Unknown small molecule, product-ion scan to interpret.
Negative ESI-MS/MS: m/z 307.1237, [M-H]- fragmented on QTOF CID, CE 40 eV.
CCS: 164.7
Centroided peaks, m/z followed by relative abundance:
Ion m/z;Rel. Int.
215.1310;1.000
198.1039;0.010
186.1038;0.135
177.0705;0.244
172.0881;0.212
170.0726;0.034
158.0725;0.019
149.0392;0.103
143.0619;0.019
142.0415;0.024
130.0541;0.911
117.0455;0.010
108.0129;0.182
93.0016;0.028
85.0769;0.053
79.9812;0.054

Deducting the [M-H]- adduct from the precursor gives 307.1237 + 1.0073 = 308.1310 Da.
10 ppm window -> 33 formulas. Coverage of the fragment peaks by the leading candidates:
C14H20N4O2S +0.9 ppm, 100%
C9H15F3N8O -3.6 ppm, 96%
C15H21N2O3P +6.5 ppm, 88%
C14H17FN4O3 +8.1 ppm, 87%
Checked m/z 79.9812 again - fits H2NO2S- under C14H20N4O2S, nothing fits under C9H15F3N8O.
Assigned: C14H20N4O2S; ppm error +0.9; rings + double bonds 7.
Working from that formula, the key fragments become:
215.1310 C12H15N4-, loss of C2H4O2S
186.1038 C11H12N3-, loss of C3H7NO2S
177.0705 C6H13N2O2S-, loss of C8H6N2
172.0881 C10H10N3-, loss of C4H9NO2S
149.0392 C4H9N2O2S-, loss of C10H10N2
130.0541 C8H6N2-, loss of C6H13N2O2S
108.0129 C2H6NO2S-, loss of C12H13N3
Cleavage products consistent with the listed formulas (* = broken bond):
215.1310 *N1CCN(Cc2nc3ccccc3[nH]2)CC1
177.0705 *N1CCN(S(=O)(=O)CC)CC1
149.0392 *N1CCN(S(*)(=O)=O)CC1
130.0541 *Cc1nc2ccccc2[nH]1
Everything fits 2-{[4-(ethanesulfonyl)piperazin-1-yl]methyl}-1H-1,3-benzodiazole, C14H20N4O2S, SMILES CCS(=O)(=O)N1CCN(Cc2nc3ccccc3[nH]2)CC1.
